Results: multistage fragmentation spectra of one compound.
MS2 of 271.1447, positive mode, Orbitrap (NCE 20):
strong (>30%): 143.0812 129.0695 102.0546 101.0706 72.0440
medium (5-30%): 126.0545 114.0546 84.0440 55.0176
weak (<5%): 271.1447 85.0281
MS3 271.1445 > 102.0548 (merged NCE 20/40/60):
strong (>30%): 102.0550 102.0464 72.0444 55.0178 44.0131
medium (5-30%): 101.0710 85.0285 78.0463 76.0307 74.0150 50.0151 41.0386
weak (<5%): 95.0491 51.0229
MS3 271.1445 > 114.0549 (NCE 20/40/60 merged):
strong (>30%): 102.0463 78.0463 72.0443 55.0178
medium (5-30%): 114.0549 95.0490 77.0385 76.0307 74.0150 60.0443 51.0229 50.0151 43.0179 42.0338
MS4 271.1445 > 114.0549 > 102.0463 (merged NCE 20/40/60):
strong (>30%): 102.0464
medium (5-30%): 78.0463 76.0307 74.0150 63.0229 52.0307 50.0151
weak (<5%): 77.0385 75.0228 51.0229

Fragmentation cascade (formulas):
C16H19N2O2+ -(C11H11N)-> C5H8NO2+
State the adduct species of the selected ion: [M+H]+. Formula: C16H18N2O2. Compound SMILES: CC(=O)N1CC(C(=O)N2C3CCC2c2ccccc23)C1.
